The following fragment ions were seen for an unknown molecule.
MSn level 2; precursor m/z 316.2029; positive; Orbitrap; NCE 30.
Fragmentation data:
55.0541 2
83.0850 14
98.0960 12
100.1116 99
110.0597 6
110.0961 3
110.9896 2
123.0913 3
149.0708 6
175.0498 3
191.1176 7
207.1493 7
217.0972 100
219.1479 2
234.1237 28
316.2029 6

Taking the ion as [M+H]+, the neutral mass is 316.2029 - 1.0073 = 315.1956 Da.
Searched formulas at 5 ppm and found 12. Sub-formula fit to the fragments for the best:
C13H28F3N3S +0.1 ppm, 87%
C11H25N9S +0.8 ppm, 90%
C9H27FN7O2P +2.7 ppm, 92%
C18H25N3O2 +3.0 ppm, 99%
C8H23F2N9O2 +4.3 ppm, 92%
Given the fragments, C18H25N3O2 is the most plausible formula (+3.0 ppm; RDBE 8).
Product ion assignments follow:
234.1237 C12H16N3O2+, loss of C6H10
217.0972 C12H13N2O2+, loss of C6H13N
191.1176 C11H15N2O+, loss of C7H11NO
149.0708 C8H9N2O+, loss of C10H17NO
110.0597 C6H8NO+, loss of C12H18N2O
100.1116 C6H14N+, loss of C12H12N2O2
98.0960 C6H12N+, loss of C12H14N2O2
83.0850 C6H11+, loss of C12H15N3O2
Fragment-to-structure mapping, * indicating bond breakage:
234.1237 *NC(=O)Nc1ccc(C)c(NC(=O)C2CC2)c1
217.0972 *C(=O)Nc1ccc(C)c(NC(=O)C2CC2)c1
191.1176 *Nc1ccc(C)c(NC(=O)C2CC2)c1
100.1116 *NC1CCCCC1
Taken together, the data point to Cc1ccc(NC(=O)NC2CCCCC2)cc1NC(=O)C1CC1 (C18H25N3O2).
